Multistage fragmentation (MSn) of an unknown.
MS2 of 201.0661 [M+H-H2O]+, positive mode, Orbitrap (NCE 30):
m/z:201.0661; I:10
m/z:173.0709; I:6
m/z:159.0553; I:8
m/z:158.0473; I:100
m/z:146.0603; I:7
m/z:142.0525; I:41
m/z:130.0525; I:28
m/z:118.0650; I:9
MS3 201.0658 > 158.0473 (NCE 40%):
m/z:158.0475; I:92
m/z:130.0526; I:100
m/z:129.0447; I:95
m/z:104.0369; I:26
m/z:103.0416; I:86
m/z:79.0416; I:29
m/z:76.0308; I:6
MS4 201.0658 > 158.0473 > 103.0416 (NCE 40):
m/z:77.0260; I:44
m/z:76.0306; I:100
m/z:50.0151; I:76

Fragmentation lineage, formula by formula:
C11H9N2O2+ -(C2H3O)-> C9H6N2O+ -(C2HNO)-> C7H5N+
formula	C11H10N2O3
smiles	c1cc(OC)ccc1-n1ccc(C(=O)O)n1
name	1-(4-methoxyphenyl)-1H-pyrazole-3-carboxylic acid
